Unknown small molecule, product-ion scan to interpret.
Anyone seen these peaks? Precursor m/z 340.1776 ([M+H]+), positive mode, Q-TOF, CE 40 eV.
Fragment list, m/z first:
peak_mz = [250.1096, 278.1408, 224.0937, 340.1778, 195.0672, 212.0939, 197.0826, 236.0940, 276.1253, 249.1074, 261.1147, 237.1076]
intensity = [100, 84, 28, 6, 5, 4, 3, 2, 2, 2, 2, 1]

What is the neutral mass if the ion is [M+H]+? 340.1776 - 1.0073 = 339.1703 Da.
Candidates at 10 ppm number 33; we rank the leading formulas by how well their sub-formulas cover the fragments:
C16H26N3O3P -2.5 ppm, 99%
C15H22F5N3 -9.0 ppm, 99%
C18H21N5O2 +2.4 ppm, 97%
Fragment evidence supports C18H21N5O2 and C15H22F5N3 equally; accepted formula C18H21N5O2 at +2.4 ppm with RDBE 11.
Subformula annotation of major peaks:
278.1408 C16H16N5+, loss of C2H6O2
250.1096 C14H12N5+, loss of C4H10O2
224.0937 C12H10N5+, loss of C6H12O2
212.0939 C11H10N5+, loss of C7H12O2
195.0672 C11H7N4+, loss of C7H15NO2
The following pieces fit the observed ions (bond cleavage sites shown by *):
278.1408 *C1CCCN(c2ncnc3c2ncn3-c2ccccc2)C1
212.0939 *N(*)c1ncnc2c1ncn2-c1ccccc1
195.0672 *c1ncnc2c1ncn2-c1ccccc1
Everything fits 2-{[1-(9-phenyl-9H-purin-6-yl)piperidin-3-yl]oxy}ethan-1-ol, C18H21N5O2, SMILES OCCOC1CCCN(c2ncnc3c2ncn3-c2ccccc2)C1.
